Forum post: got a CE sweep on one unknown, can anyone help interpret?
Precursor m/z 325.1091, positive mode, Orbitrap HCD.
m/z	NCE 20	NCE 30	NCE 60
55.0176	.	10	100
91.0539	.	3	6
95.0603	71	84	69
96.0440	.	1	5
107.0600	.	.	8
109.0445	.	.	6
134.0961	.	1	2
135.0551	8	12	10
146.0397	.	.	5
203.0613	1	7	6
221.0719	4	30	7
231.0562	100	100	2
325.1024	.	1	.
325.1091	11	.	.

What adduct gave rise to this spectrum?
[M+H]+
Q: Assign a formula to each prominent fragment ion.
231.0562 C12H8FN2O2+, 135.0551 C7H7N2O+, 95.0603 C5H7N2+
Elemental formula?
C17H13FN4O2
Connectivity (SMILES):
O=C(Cn1cnc(-c2ccc(F)cc2)cc1=O)Nc1ccccn1
